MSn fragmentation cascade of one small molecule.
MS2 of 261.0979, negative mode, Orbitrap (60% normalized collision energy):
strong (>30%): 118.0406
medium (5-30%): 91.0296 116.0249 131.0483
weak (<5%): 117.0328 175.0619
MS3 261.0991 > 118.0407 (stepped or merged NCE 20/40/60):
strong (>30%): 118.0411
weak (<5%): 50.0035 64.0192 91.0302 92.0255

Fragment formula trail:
C12H13N4O3- -(C6H9NO3)-> C6H4N3-
Which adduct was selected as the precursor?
[M-H]-
Determine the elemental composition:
C12H14N4O3
In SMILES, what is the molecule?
CN(CCCC(=O)O)C(=O)c1ncnc2[nH]ccc12
